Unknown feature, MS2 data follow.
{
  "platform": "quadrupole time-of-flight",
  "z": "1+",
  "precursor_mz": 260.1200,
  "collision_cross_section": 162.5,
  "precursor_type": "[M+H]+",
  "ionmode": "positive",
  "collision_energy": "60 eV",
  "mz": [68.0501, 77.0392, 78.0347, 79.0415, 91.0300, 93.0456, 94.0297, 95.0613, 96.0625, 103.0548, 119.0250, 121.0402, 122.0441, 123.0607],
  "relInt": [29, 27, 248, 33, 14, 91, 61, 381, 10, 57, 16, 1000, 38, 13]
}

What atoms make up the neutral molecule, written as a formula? C14H14FN3O
Q: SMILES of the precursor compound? CC(NC(=O)Nc1cccnc1)c1cccc(F)c1
